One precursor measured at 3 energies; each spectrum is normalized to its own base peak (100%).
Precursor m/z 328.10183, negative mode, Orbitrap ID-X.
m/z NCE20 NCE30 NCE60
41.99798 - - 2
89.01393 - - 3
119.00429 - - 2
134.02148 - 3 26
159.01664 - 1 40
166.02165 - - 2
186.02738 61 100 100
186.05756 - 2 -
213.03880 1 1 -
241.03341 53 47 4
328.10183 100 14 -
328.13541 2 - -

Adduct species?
[M-H]-
Neutral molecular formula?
C13H14F3N5O2
Annotated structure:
O=C(NCc1nnc2cc(C(F)(F)F)ccn12)N1CCOCC1
